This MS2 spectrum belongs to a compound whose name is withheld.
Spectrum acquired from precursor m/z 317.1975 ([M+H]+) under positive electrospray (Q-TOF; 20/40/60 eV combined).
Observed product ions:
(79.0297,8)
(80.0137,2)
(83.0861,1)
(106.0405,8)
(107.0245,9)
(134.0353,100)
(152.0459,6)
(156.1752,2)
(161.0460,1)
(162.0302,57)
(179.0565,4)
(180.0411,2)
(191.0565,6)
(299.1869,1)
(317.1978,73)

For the [M+H]+ case the neutral comes to 317.1975 - 1.0073 = 316.1902 Da.
Only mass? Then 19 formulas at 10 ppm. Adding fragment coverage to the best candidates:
C17H24N4O2 +0.9 ppm, 99%
C10H24N10S -1.2 ppm, 41%
C12H27F3N4S -2.0 ppm, 36%
C14H28ClF3N2 +2.9 ppm, 32%
C12H25ClN8 +3.6 ppm, 95%
Peak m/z 299.1869 is consistent with C17H23N4O+, a subformula of C17H24N4O2 but not of C12H25ClN8.
Preferred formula C17H24N4O2 -- +0.9 ppm, RDBE 8, strongest fragment support.
Identify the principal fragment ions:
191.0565 C8H7N4O2+, loss of C9H18
179.0565 C7H7N4O2+, loss of C10H18
162.0302 C7H4N3O2+, loss of C10H21N
134.0353 C6H4N3O+, loss of C11H21NO
106.0405 C5H4N3+, loss of C12H21NO2
Which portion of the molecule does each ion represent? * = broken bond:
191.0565 *CN(*)C(=O)c1ccc2[nH]c(=O)[nH]c2n1
179.0565 *N(*)C(=O)c1ccc2[nH]c(=O)[nH]c2n1
162.0302 *C(=O)c1ccc2[nH]c(=O)[nH]c2n1
134.0353 *c1ccc2[nH]c(=O)[nH]c2n1
The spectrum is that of 5-[2-(2-methylpropyl)azepane-1-carbonyl]-1H,2H,3H-imidazo[4,5-b]pyridin-2-one, C17H24N4O2, SMILES CC(C)CC1CCCCCN1C(=O)c1ccc2[nH]c(=O)[nH]c2n1.
